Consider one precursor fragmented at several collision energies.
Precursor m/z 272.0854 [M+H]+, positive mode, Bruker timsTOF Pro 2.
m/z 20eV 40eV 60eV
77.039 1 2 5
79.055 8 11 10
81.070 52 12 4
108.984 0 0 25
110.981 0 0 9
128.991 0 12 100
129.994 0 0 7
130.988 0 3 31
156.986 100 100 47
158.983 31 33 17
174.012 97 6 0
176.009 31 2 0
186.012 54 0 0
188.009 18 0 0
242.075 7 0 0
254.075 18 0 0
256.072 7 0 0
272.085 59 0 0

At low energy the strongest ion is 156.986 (C7H3ClFO+), but at high energy 128.991 (C6H3ClF+) outgrows it.
Key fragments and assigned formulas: 254.075 C13H14ClFNO+, 186.012 C8H6ClFNO+, 174.012 C7H6ClFNO+, 156.986 C7H3ClFO+, 128.991 C6H3ClF+, 108.984 C6H2Cl+, 81.070 C6H9+, 79.055 C6H7+. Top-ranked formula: C13H15ClFNO2. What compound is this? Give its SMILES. O=C(NCCC1CCCO1)c1cc(Cl)ccc1F.
